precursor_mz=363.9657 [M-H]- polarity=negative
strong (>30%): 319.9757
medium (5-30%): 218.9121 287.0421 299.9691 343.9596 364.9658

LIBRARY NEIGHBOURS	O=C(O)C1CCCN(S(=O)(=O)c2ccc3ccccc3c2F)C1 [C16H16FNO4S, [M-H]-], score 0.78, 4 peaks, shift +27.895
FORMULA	C12H13BrFNO4S
NEUTRAL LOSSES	FH (hydrogen fluoride) to 343.9596; CO2 (carbon dioxide) to 319.9757
GROUPS	carboxylic acid, sulfonamide, benzene ring, piperidine, aryl fluoride, aryl bromide
SMILES	O=C(O)C1CCCN(S(=O)(=O)c2ccc(Br)cc2F)C1
INSTRUMENT	Bruker timsTOF Pro 2
COLLISION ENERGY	20 eV
CCS	175.5
